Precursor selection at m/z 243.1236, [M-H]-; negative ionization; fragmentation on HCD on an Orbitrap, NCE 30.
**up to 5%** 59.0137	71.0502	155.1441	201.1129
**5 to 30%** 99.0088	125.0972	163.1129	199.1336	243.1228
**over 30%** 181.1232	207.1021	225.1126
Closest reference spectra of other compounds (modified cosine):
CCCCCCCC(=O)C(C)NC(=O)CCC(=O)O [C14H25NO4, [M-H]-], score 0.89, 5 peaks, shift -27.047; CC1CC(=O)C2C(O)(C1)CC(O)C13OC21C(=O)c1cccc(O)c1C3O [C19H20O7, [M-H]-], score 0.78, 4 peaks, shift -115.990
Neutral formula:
C12H20O5
Calculate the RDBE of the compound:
3
Which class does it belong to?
Organic acids and derivatives > Keto acids and derivatives > Medium-chain keto acids and derivatives
SMILES:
O=C(O)CCCCCCCC(=O)CCC(=O)O
Any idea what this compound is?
4-Oxododecanedioic acid
What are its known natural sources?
Fusarium fujikuroi
